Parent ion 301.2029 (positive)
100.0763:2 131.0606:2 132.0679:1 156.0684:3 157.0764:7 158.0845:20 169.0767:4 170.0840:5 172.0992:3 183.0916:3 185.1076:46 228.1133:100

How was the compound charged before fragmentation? [M+H]+
State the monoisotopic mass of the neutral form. 300.1950
Candidate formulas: C9H26ClFN8 (+1.1 ppm), C17H24N4O (+2.0 ppm), C12H24F4N4 (+6.4 ppm); 11 CHNOPSFCl formulas within 10 ppm
Formula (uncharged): C17H24N4O
Key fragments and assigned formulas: 228.1133 C13H14N3O+, 185.1076 C12H13N2+, 170.0840 C11H10N2+, 158.0845 C10H10N2+, 157.0764 C10H9N2+
In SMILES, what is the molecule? CC(C)N(C)C(=O)N1CCC(c2nc3ccccc3[nH]2)CC1
Instrument: Bruker timsTOF Pro 2
Energy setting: 40 eV
Collision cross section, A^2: 172.3
